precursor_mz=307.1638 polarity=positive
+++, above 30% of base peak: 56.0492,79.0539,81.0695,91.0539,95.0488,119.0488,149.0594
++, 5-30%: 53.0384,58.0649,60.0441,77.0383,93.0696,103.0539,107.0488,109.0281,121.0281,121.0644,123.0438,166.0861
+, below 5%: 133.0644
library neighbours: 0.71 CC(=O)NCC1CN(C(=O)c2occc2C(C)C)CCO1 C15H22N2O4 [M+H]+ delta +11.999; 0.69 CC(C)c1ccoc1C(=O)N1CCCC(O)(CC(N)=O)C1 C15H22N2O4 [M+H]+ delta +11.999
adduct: [M+H]+
formula: C16H22N2O4
rdbe: 7
smiles: O=C(NCC1COc2ccccc2O1)NC1CCC(O)CC1
instrument: Orbitrap ID-X
collision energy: 60% (normalized)
